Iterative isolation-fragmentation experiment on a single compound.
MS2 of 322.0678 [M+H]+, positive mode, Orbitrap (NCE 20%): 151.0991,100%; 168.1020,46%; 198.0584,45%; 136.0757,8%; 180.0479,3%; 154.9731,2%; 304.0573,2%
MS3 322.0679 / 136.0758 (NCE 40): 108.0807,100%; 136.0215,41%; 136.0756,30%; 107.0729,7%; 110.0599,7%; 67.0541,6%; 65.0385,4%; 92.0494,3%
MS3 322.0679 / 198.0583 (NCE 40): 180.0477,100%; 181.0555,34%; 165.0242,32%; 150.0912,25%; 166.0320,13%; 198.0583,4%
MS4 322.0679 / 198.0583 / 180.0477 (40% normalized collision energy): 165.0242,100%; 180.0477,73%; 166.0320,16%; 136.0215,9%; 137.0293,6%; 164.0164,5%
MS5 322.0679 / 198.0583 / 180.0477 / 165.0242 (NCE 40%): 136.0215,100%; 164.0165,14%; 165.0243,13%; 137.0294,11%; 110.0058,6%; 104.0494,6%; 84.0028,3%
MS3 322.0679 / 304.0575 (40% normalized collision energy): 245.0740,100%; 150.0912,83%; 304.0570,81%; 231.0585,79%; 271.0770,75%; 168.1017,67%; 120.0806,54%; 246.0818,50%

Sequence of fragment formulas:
C14H16N3O2S2+, minus C6H6N2OS2 gives C8H10NO+
C14H16N3O2S2+, minus C5H4N2S gives C9H12NO2S+, minus H2O gives C9H10NOS+, minus CH3 gives C8H7NOS+
C14H16N3O2S2+, minus H2O gives C14H14N3OS2+
formula	C14H15N3O2S2
smiles	COc1c(C)cnc(C[S+]([O-])c2nc3sccc3[nH]2)c1C
